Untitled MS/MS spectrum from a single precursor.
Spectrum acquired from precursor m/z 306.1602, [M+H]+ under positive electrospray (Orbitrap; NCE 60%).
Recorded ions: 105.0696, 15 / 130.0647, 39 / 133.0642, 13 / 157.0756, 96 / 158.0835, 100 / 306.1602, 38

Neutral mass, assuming [M+H]+: 306.1602 - 1.0073 = 305.1529 Da.
A 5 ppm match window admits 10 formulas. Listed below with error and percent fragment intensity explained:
C19H19N3O +0.4 ppm, 100%
C9H17F2N9O +1.7 ppm, 85%
C16H20FN3O2 -3.4 ppm, 100%
C7H22F2N7O2P -3.7 ppm, 62%
Coverage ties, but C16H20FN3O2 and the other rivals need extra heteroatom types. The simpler C19H19N3O is right (+0.4 ppm; RDBE 12).
Product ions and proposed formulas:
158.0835 C10H10N2+, loss of C9H10NO
157.0756 C10H9N2+, loss of C9H11NO
133.0642 C9H9O+, loss of C10H11N3
130.0647 C9H8N+, loss of C10H12N2O
105.0696 C8H9+, loss of C11H11N3O
Annotated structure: N-{[4-(1H-IMIDAZOL-1-YL)PHENYL]METHYL}-2,5-DIMETHYLBENZAMIDE (C19H19N3O), Cc1ccc(C)c(C(=O)NCc2ccc(-n3ccnc3)cc2)c1
